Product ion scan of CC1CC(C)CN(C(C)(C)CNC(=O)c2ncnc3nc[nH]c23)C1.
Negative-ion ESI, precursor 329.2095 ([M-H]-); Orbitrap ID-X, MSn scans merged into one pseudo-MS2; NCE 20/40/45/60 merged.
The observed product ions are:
41.014:4 65.014:17 67.030:3 92.025:13 118.028:3 119.036:100 132.044:6 329.210:32
